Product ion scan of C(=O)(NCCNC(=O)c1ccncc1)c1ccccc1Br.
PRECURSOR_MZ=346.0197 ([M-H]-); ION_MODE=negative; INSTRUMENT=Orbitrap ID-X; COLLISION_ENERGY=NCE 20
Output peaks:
<peaks>
mz=41.9983, int=57, id=CNO-
mz=78.9187, int=53, id=Br-
mz=121.0408, int=6, id=C6H5N2O-
mz=190.0624, int=26, id=C9H8N3O2-
mz=197.9560, int=6, id=C7H5BrNO-
mz=269.9887, int=6
mz=346.0207, int=100, id=C15H13BrN3O2-
</peaks>
